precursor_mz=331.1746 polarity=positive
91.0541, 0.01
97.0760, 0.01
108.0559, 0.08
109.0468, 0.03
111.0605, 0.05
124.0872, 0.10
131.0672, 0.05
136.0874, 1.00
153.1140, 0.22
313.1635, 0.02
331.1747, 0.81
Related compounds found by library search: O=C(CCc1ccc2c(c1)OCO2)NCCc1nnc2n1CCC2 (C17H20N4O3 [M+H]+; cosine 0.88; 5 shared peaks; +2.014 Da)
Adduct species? [M+H]+
Monoisotopic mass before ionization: 330.1667
Formula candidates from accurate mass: C15H21F3N4O (+1.7 ppm), C15H29F3S2 (+3.2 ppm), C8H18F4N10 (+6.4 ppm); 42 CHNOPSFCl formulas within 10 ppm
Give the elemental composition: C15H21F3N4O
Can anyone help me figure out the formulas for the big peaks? 153.1140 C7H13N4+; 136.0874 C7H10N3+; 131.0672 C7H9F2+; 124.0872 C6H10N3+; 111.0605 C7H8F+; 108.0559 C5H6N3+
Identify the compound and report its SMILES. O=C(NCCc1nnc2n1CCC2)C1CCCCC1C(F)(F)F
Instrument: Bruker timsTOF Pro 2
Collision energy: stepped 20/40/60 eV
CCS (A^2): 172.5
